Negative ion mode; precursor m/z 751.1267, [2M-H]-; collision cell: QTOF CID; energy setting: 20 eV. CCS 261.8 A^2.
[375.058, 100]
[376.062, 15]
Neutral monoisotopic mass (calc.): 376.0664
Suggest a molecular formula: C16H16N4O3S2
